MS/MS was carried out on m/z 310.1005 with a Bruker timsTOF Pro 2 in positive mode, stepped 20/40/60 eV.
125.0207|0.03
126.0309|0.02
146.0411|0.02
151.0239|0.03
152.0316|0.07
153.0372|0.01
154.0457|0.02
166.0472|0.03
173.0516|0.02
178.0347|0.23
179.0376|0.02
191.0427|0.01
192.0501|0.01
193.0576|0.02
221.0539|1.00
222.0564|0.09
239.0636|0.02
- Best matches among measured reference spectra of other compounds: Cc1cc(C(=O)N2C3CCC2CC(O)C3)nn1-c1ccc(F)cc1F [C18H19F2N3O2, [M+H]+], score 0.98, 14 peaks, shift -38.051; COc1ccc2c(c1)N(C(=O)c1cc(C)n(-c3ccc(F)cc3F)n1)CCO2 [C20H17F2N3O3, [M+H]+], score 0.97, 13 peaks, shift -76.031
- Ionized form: [M+H]+
- Formulas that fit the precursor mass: C9H19N5O3S2 (+0.9 ppm), C14H13F2N3O3 (+2.3 ppm), C12H10F3N7 (-5.7 ppm), C8H14F2N7O2P (+5.7 ppm), C13H15N3O6 (-9.3 ppm); 48 CHNOPSFCl formulas within 10 ppm
- Proposed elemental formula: C14H13F2N3O3
- What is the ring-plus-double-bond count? 9
- Compound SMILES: Cc1cc(C(=O)OC(C)C(N)=O)nn1-c1ccc(F)cc1F
